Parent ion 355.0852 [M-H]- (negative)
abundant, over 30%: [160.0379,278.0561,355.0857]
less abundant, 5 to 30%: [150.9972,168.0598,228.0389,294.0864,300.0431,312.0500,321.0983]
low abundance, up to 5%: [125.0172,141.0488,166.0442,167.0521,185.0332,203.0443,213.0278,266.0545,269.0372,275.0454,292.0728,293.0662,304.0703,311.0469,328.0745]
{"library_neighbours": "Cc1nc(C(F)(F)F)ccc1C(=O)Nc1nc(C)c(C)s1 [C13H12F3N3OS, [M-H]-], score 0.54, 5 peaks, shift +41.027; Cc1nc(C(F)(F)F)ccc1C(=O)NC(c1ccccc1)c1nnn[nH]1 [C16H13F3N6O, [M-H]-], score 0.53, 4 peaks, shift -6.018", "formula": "C15H15F3N4OS", "fragments": "300.0431 C12H9F3N3OS-; 278.0561 C13H10F2N3S-; 160.0379 C7H5F3N-", "smiles": "Cc1ncc(C(F)(F)F)cc1C(=O)Nc1nc2c(s1)CC(N)CC2", "instrument": "Bruker timsTOF Pro 2", "collision_energy": "40 eV", "ccs": "183.0"}
